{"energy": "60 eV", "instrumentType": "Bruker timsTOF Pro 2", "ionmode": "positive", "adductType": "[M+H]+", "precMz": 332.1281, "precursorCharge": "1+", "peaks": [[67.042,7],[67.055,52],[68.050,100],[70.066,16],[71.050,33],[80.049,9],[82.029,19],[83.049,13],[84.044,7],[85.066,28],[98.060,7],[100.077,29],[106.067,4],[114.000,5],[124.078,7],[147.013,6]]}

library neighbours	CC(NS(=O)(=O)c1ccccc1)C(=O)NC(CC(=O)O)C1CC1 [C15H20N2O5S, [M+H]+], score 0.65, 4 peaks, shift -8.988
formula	C13H21N3O5S
fragments	100.077 C5H10NO+; 85.066 C5H9O+; 83.049 C5H7O+; 82.029 C4H4NO+; 71.050 C4H7O+; 70.066 C4H8N+; 68.050 C4H6N+; 67.055 C5H7+
smiles	COC1CC(c2nc(C)no2)N(S(=O)(=O)CC2CCCO2)C1
